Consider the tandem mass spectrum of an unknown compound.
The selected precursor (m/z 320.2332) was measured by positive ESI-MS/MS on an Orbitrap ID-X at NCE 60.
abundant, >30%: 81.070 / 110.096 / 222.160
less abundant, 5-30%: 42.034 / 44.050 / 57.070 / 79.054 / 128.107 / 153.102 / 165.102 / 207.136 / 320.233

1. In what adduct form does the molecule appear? [M+H]+
2. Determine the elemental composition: C18H29N3O2
3. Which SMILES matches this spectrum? CC(C)(C)c1ccc(=O)n(CC2CN(C3CCCCC3O)C2)n1
